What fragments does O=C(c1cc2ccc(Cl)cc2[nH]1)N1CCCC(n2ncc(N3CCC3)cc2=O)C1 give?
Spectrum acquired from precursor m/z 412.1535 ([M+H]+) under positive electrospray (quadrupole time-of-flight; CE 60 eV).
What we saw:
high (above 30% of base peak): 178.006; 152.083; 84.081; 150.011; 124.051
mid (5-30%): 123.000; 233.104; 261.135
low (below 5%): 110.060; 164.027; 107.061
Collision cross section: 201.7
